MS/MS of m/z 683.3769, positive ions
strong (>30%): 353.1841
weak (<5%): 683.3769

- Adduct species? [2M+Na]+
- What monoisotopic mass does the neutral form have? 330.1943
- Chemical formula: C19H26N2O3
- Instrument: Bruker timsTOF Pro 2
- CE: 20 eV
- CCS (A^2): 260.5
